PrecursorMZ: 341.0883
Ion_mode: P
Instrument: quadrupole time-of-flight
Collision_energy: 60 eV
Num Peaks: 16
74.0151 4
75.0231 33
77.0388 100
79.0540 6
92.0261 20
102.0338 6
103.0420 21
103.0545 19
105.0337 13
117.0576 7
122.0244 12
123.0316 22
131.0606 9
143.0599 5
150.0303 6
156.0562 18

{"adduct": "[M+H]+", "formula": "C16H12N4O5", "smiles": "O=C(COc1ccc([N+](=O)[O-])cc1)Nc1nonc1-c1ccccc1"}
